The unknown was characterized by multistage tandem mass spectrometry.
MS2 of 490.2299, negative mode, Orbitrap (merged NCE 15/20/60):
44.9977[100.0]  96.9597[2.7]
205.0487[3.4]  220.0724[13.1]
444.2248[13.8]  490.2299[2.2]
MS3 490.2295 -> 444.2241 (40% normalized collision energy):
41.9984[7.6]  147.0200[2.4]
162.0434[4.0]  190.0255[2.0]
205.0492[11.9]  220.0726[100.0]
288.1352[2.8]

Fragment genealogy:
C23H32N5O7- -(CH2O2)-> C22H30N5O5-
Precursor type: [M+HCOO]-
Identify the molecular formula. C22H31N5O5
Write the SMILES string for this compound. COc1ccc(-c2noc(N3CCC(C(=O)NCCN4CCOCC4)CC3)n2)cc1OC
Title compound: 1-[3-(3,4-DIMETHOXYPHENYL)-1,2,4-OXADIAZOL-5-YL]-N-[2-(MORPHOLIN-4-YL)ETHYL]PIPERIDINE-4-CARBOXAMIDE
